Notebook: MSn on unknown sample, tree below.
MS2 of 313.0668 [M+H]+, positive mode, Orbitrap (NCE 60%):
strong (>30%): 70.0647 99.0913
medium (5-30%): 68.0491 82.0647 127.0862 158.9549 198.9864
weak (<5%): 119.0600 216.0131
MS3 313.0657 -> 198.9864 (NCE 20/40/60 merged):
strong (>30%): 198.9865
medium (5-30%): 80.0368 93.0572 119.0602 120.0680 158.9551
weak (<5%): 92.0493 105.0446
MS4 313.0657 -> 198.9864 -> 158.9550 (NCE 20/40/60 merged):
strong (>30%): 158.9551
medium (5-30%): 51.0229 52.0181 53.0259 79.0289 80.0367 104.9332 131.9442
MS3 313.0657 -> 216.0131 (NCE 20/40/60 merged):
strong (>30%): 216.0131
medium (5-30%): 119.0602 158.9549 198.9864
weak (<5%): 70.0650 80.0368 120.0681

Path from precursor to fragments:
C12H18BrN4O+ -(C5H10N2O)-> C7H8BrN2+ -(C3H4)-> C4H4BrN2+
C12H18BrN4O+ -(C5H7NO)-> C7H11BrN3+
Q: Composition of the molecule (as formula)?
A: C12H17BrN4O
Q: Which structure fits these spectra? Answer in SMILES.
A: N1(C2CCCNC2=O)CC(Cn2cc(Br)cn2)C1
